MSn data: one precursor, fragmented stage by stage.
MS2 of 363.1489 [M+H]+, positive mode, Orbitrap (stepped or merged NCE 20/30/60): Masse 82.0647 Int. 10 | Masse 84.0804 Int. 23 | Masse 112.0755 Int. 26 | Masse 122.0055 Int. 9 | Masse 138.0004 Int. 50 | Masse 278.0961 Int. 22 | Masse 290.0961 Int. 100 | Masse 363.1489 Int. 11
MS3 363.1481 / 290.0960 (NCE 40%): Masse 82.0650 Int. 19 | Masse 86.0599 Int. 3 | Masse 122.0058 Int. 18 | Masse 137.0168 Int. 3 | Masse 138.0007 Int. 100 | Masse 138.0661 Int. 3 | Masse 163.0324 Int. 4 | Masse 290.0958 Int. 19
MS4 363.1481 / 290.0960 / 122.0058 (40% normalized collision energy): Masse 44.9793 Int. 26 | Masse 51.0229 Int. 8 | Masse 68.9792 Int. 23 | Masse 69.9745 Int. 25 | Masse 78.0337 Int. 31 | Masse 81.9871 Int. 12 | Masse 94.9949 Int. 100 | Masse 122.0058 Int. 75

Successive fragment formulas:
C17H23N4O3S+, minus C3H7NO gives C14H16N3O2S+, minus C8H12N2O2 gives C6H4NS+
formula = C17H22N4O3S
name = N-({5-[5-(1-ACETYLPIPERIDIN-4-YL)-1,2,4-OXADIAZOL-3-YL]THIOPHEN-2-YL}METHYL)PROPANAMIDE
smiles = CCC(=O)NCc1ccc(-c2noc(C3CCN(C(C)=O)CC3)n2)s1
